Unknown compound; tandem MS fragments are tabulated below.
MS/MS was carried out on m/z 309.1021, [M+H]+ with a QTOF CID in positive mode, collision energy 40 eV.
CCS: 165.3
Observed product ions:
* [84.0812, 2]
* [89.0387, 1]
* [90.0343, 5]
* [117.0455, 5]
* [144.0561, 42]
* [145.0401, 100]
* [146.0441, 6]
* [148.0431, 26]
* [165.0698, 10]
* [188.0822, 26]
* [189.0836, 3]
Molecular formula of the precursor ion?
C13H17N4O3S+
Which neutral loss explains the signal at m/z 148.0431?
C8H7N3O
Neutral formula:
C13H16N4O3S
Report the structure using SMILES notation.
O=C(NCCN1CCCS1(=O)=O)c1n[nH]c2ccccc12
